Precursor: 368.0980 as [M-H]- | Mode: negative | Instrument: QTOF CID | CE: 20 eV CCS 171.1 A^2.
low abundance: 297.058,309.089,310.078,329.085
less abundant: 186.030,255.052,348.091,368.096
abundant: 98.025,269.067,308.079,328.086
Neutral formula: C15H14F3N5O3. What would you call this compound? 3-(2,5-dioxopyrrolidin-1-yl)-N-{[6-(trifluoromethyl)-[1,2,4]triazolo[4,3-a]pyridin-3-yl]methyl}propanamide. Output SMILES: O=C(CCN1C(=O)CCC1=O)NCc1nnc2ccc(C(F)(F)F)cn12.
